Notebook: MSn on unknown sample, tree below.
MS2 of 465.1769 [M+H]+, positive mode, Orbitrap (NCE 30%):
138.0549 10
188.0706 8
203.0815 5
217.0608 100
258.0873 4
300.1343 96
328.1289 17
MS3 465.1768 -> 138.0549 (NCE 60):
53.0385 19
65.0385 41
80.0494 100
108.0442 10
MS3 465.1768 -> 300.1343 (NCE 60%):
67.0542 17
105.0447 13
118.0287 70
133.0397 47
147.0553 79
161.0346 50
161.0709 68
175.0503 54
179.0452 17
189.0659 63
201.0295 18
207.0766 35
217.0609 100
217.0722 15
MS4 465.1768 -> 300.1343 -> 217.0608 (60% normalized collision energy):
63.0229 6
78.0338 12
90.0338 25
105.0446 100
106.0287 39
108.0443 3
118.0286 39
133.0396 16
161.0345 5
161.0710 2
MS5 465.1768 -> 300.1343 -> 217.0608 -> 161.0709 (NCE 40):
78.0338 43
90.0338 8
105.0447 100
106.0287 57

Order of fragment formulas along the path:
C24H25N4O6+ -(C17H17N3O4)-> C7H8NO2+
C24H25N4O6+ -(C8H7NO3)-> C16H18N3O3+ -(C5H9N)-> C11H9N2O3+ -(C2O2)-> C9H9N2O+
Formula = C24H24N4O6
Smiles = CCn1c(=O)[nH]c2cc(C(=O)N3CCC(C(=O)Nc4ccc5c(c4)OCO5)CC3)ccc2c1=O
